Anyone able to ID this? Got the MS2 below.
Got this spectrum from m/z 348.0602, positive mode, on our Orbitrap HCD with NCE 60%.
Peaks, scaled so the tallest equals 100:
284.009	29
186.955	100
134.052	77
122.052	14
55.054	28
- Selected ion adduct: [M+H]+
- From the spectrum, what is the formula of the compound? C14H19BrFNO3
- Suggested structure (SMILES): CC(O)(CN1CC(O)CC1CO)c1ccc(Br)cc1F
- What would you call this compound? (3R,5S)-1-[2-(4-bromo-2-fluorophenyl)-2-hydroxypropyl]-5-(hydroxymethyl)pyrrolidin-3-ol
